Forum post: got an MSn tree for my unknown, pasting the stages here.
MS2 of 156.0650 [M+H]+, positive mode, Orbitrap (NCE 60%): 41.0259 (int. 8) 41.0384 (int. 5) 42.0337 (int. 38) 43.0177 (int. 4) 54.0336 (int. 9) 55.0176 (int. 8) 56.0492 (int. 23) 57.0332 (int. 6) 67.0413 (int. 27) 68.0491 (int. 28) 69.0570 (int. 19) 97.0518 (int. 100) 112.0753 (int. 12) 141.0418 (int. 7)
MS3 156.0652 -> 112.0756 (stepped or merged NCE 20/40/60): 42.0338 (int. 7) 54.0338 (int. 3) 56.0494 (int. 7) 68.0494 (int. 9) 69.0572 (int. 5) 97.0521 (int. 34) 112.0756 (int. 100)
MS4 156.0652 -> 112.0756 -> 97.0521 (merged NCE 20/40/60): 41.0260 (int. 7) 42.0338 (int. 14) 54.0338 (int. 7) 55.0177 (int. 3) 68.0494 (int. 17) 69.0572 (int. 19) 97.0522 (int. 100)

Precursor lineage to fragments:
C7H10NO3+ -(CO2)-> C6H10NO+ -(CH3)-> C5H7NO+
1. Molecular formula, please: C7H9NO3
2. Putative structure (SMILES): CCc1nc(C)c(C(=O)O)o1
